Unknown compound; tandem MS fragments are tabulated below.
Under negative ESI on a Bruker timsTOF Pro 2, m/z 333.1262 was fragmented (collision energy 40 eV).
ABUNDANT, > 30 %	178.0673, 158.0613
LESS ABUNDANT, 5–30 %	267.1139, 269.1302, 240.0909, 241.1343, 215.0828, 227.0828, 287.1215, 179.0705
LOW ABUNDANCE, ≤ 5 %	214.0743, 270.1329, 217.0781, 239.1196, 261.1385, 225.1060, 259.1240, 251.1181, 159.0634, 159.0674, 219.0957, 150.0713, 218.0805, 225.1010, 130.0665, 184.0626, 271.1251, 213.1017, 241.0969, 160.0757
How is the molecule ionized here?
[M-H]-
Determine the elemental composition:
C17H19FN2O4
Propose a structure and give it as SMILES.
O=C(O)C1CCCCN1C(=O)c1cc(N2CCCC2=O)ccc1F
Name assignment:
1-[2-fluoro-5-(2-oxopyrrolidin-1-yl)benzoyl]piperidine-2-carboxylic acid
